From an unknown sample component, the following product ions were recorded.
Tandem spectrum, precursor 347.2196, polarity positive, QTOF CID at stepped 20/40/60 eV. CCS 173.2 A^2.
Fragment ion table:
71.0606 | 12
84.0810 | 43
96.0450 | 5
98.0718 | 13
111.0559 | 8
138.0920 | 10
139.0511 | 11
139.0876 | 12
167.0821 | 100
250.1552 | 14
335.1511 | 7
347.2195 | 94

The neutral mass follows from [M+H]+ as 347.2196 - 1.0073 = 346.2123 Da.
Note: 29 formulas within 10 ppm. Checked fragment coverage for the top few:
C14H27FN6O3 -1.6 ppm, 91%
C17H26N6O2 +1.7 ppm, 97%
C12H27ClN10 +4.2 ppm, 92%
m/z 139.0876 unexplained by C12H27ClN10; explained by C17H26N6O2 as C7H11N2O+.
Best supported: C17H26N6O2, mass error +1.7 ppm, RDBE 8.
Observed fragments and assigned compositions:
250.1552 C13H20N3O2+, loss of C4H7N3
167.0821 C8H11N2O2+, loss of C9H16N4
98.0718 C4H8N3+, loss of C13H19N3O2
84.0810 C5H10N+, loss of C12H17N5O2; tetrahydropyridinium (piperidine type)
71.0606 C3H7N2+, loss of C14H20N4O2
Output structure CCc1noc(CCCC(=O)N2CCCC(n3nc(C)nc3C)C2)n1, formula C17H26N6O2.
A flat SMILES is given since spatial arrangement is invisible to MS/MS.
